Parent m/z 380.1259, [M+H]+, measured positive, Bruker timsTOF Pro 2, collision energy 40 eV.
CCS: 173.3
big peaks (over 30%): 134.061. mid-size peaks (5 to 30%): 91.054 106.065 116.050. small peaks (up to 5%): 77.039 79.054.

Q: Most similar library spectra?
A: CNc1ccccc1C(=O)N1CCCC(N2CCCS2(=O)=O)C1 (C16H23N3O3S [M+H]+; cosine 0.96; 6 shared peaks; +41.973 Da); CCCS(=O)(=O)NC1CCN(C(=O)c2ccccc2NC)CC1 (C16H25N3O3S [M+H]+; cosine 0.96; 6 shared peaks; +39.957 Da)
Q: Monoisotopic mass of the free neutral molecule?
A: 379.1177
Q: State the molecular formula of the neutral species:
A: C15H20F3N3O3S
Q: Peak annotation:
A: 134.061 C8H8NO+, 116.050 C8H6N+, 106.065 C7H8N+, 91.054 C7H7+
Q: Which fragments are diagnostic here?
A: 77.039 = phenyl
Q: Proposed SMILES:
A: CNc1ccccc1C(=O)N1CC(C(F)(F)F)C(S(=O)(=O)N(C)C)C1
Q: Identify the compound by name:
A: (3S,4S)-N,N-dimethyl-1-[2-(methylamino)benzoyl]-4-(trifluoromethyl)pyrrolidine-3-sulfonamide
